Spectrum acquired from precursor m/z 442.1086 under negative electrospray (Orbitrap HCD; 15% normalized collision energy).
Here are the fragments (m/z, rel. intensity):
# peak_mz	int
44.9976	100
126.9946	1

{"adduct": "[M+HCOO]-", "formula": "C19H24ClNO4S", "smiles": "Cc1cc(C)c(N(CC(O)COc2ccc(Cl)cc2)S(C)(=O)=O)c(C)c1"}
